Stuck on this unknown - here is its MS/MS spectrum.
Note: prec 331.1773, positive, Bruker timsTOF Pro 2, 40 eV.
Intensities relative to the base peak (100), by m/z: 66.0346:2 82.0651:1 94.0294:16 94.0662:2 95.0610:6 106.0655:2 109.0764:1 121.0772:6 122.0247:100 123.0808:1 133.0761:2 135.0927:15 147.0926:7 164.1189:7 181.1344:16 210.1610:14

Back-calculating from [M+H]+, 331.1773 - 1.0073 yields a neutral mass of 330.1700 Da.
Formula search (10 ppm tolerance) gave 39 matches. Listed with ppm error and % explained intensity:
C14H23FN4O4 -0.9 ppm, 100%
C17H22N4O3 +2.5 ppm, 100%
C12H23ClN8O +5.1 ppm, 100%
C11H23N8O2P +5.6 ppm, 100%
Candidate C17H22N4O3 preferred (+2.5 ppm, RDBE 9); candidates such as C14H23FN4O4 achieve the same coverage only with more heteroatom kinds.
What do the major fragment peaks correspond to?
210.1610 C11H20N3O+, loss of C6H3NO2
181.1344 C10H17N2O+, loss of C7H6N2O2
164.1189 C9H14N3+, loss of C8H9NO3
147.0926 C9H11N2+, loss of C8H12N2O3
135.0927 C8H11N2+, loss of C9H12N2O3
122.0247 C6H4NO2+, loss of C11H19N3O
121.0772 C7H9N2+, loss of C10H14N2O3
95.0610 C5H7N2+, loss of C12H16N2O3
94.0294 C5H4NO+, loss of C12H19N3O2
Cleavage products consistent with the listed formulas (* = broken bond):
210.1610 *N1CC(COCC)C(c2cnn(C)c2)C1
164.1189 *CC1CN(*)CC1c1cnn(C)c1
122.0247 *C(=O)c1ccc(O)nc1
95.0610 *C(*)c1cnn(C)c1
Output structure CCOCC1CN(C(=O)c2ccc(O)nc2)CC1c1cnn(C)c1, formula C17H22N4O3.
